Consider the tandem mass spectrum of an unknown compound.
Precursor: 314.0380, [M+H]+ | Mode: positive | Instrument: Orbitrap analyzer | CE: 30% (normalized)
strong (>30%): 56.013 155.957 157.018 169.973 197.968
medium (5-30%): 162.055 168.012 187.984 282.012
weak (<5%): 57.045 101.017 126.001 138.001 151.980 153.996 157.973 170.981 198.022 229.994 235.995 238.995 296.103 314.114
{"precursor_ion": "C10H12N5O3S2+", "fragments": "282.012 C9H8N5O2S2+, 198.022 C8H8NO3S+, 197.968 C7H4NO2S2+, 187.984 C6H6NO2S2+, 169.973 C6H4NOS2+, 168.012 C7H6NO2S+, 157.018 C4H5N4OS+, 56.013 C2H2NO+", "formula": "C10H11N5O3S2", "rdbe": "8", "groups": "ester; amide; methoxy; thioether; thiophene", "smiles": "COC(=O)c1sccc1NC(=O)CSc1nnnn1C"}
